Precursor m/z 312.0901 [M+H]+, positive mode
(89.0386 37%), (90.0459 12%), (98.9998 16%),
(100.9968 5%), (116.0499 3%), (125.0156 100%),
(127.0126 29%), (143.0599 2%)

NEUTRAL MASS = 311.0825
FORMULA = C17H14ClN3O
SMILES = c1cc(C(=O)NCc2ccc(Cl)cc2)cc(-n2cccn2)c1
INSTRUMENT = Bruker timsTOF Pro 2
COLLISION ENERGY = 60 eV
CCS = 182.5
